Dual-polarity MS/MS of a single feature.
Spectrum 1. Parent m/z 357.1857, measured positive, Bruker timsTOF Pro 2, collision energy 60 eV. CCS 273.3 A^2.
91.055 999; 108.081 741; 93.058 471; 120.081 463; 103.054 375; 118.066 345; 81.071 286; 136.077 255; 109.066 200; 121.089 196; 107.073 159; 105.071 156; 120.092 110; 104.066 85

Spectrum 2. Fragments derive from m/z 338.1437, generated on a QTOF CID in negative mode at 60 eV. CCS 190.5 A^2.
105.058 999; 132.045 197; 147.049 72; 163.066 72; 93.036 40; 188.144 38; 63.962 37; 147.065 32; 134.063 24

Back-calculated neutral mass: 339.1519 from 357.1857 as [M+NH4]+, 339.1510 from 338.1437 as [M-H]-.
FORMULA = C17H25NO4S
FRAGMENTS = from the [M+NH4]+ precursor, 120.081 C8H10N+; 118.066 C8H8N+; 108.081 C7H10N+; 93.058 C6H7N+; 91.055 C7H7+
SMILES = CCOCC(=O)Nc1cccc(CS(=O)(=O)C2CCCCC2)c1
